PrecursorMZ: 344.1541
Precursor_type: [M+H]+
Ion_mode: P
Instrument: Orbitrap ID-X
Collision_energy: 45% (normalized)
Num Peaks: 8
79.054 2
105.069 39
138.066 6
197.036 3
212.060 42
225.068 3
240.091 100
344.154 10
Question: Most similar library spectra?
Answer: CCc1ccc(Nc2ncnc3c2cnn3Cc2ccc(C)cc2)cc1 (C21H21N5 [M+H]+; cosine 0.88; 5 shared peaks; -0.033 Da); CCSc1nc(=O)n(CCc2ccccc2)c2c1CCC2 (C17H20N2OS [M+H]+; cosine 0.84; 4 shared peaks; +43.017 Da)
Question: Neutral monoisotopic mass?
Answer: 343.1467
Question: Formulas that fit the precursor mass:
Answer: C17H21N5OS (+0.4 ppm), C9H23ClFN9S (-0.4 ppm), C13H26FNO6S (+1.0 ppm), C12H25NO10 (-3.0 ppm), C14H27F2NO2S2 (+4.9 ppm); 26 CHNOPSFCl formulas within 5 ppm
Question: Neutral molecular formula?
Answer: C17H21N5OS
Question: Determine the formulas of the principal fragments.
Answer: 240.091 C9H14N5OS+, 212.060 C7H10N5OS+, 105.069 C8H9+
Question: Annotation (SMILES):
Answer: CCn1c(SCCc2ccccc2)nnc1-c1cn(C)nc1OC
